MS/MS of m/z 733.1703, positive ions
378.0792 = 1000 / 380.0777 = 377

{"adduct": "[2M+Na]+", "neutral_mass": "355.0899", "formula": "C16H16ClF2N3O2", "fragments": "378.0792 C16H16ClF2N3NaO2+", "instrument": "Bruker timsTOF Pro 2", "collision_energy": "20 eV", "ccs": "246.4"}
